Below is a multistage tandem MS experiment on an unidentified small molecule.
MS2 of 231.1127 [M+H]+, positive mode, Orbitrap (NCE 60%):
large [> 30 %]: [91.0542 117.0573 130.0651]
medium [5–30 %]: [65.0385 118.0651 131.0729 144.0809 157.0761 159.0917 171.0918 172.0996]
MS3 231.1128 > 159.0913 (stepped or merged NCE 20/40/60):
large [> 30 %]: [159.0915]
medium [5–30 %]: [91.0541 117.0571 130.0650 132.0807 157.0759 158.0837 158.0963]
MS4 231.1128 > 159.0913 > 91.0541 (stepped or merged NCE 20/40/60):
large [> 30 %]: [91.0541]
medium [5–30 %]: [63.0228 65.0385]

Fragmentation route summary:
C13H15N2O2+ -(C3H4O2)-> C10H11N2+ -(C3H4N2)-> C7H7+
- Give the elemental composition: C13H14N2O2
- Which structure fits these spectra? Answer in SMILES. CCc1c(C(=O)O)cnn1-c1ccccc1C
- Name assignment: 5-ethyl-1-(2-methylphenyl)-1H-pyrazole-4-carboxylic acid
